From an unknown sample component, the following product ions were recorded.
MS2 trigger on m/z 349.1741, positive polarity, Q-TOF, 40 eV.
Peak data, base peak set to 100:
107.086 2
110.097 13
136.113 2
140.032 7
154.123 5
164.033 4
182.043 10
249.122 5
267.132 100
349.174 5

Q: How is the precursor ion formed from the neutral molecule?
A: [M+H]+
Q: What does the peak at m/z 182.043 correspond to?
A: C6H7F3NO2+
Q: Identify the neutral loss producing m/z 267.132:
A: C5H6O
Q: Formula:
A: C16H23F3N2O3
Q: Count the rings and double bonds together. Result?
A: 5
Q: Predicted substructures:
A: amide, piperidine, trifluoromethyl
Q: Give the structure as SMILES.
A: C=CCCC(=O)N1CCC(C2OCCC2NC(=O)C(F)(F)F)CC1
Q: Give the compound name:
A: rac-2,2,2-trifluoro-N-[(2R,3S)-2-[1-(pent-4-enoyl)piperidin-4-yl]oxolan-3-yl]acetamide
